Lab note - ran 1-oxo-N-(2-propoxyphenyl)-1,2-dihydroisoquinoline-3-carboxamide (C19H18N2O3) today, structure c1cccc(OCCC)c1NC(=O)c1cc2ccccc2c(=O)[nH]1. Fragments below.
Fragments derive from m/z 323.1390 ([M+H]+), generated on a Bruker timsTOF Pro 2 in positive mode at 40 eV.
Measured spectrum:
strong (>30%): 144.045
medium (5-30%): 263.082 172.040 89.039
weak (<5%): 236.071 117.034
